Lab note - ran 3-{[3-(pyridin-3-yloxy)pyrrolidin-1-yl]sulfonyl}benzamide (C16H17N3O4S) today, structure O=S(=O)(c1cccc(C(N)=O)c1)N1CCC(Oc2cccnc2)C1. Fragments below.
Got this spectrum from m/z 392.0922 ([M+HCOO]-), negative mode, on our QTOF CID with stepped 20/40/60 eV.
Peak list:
    94.030 955 <C5H4NO->
    251.049 99 <C11H11N2O3S->
    346.087 999 <C16H16N3O4S->
